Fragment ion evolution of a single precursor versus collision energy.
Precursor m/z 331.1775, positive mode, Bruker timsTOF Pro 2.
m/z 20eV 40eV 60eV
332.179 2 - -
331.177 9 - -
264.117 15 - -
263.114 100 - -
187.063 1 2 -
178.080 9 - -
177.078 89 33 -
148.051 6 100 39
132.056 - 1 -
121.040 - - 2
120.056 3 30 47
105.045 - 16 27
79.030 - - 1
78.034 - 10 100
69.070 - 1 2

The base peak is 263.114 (C12H15N4O3+) when the collision energy is low and 78.034 (C5H4N+) when it is high.
1. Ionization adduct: [M+H]+
2. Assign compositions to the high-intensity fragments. 263.114 C12H15N4O3+, 177.078 C8H9N4O+, 148.051 C7H6N3O+, 120.056 C6H6N3+, 78.034 C5H4N+
3. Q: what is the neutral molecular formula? C17H22N4O3
4. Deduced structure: CCC(OC1CCCC1)C(=O)NCc1nc(-c2ccccn2)no1
